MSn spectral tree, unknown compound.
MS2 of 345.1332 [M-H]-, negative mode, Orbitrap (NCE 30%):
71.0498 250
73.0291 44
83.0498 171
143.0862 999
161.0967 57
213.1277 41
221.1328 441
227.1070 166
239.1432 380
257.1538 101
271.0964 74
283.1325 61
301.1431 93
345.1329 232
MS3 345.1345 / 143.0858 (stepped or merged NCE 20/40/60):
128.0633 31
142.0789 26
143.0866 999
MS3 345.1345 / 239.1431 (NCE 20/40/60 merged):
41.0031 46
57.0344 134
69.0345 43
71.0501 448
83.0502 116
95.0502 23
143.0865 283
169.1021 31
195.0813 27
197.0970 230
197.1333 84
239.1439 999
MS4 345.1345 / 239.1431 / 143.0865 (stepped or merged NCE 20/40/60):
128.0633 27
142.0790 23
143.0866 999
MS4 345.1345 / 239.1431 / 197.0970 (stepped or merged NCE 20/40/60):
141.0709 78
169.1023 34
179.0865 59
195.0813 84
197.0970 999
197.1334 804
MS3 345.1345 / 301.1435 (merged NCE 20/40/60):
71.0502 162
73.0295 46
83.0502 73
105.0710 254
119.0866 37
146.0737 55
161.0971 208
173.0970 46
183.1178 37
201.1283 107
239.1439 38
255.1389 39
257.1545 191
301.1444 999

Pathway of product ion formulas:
C19H21O6-, minus C8H10O6 gives C11H11-
C19H21O6-, minus C2H2O5 gives C17H19O-, minus C6H8O gives C11H11-
C19H21O6-, minus C2H2O5 gives C17H19O-, minus C3H6 gives C14H13O-
C19H21O6-, minus CO2 gives C18H21O4-
1. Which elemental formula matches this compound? C19H22O6
2. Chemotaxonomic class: Prenol lipids / Diterpenoids
3. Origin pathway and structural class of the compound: Terpenoids / Diterpenoids
4. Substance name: Gibberellins
5. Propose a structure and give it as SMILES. C=C1CC23CC1(O)CCC2C12C=CC(O)C(C)(C(=O)O1)C2C3C(=O)O
